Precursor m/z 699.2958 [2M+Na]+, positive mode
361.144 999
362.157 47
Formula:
C19H19FN4O
Instrument:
Bruker timsTOF Pro 2
Energy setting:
20 eV
CCS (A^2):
263.6
